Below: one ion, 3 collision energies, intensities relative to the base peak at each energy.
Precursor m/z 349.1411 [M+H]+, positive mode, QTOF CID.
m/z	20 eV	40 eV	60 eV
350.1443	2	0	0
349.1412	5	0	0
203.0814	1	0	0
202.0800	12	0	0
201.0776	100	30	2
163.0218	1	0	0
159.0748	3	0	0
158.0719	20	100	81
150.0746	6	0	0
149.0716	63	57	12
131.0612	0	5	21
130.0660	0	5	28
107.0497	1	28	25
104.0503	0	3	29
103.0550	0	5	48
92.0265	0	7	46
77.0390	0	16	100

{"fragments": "158.0719 C9H8N3+; 149.0716 C8H9N2O+; 131.0612 C8H7N2+; 107.0497 C7H7O+; 104.0503 C7H6N+; 77.0390 C6H5+", "formula": "C18H16N6O2", "smiles": "c1c(OC)cccc1-c1noc(NCc2cccc(-c3nnc[nH]3)c2)n1"}
